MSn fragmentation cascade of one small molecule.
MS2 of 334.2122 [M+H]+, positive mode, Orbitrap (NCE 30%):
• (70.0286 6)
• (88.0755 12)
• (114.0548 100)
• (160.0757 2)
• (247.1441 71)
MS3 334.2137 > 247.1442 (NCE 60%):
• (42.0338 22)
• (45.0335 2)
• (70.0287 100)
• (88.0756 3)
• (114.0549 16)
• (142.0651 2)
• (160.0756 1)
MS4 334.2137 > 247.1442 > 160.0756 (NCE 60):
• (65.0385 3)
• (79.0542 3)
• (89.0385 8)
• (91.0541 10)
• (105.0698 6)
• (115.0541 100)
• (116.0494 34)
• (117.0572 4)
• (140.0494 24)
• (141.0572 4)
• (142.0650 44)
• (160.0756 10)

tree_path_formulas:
C18H28N3O3+ -(C4H9NO)-> C14H19N2O2+ -(C4H9NO)-> C10H10NO+
Assigned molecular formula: C18H27N3O3. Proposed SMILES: Cc1cccc(C(CNC(=O)N2CCOCC2)N2CCOCC2)c1.
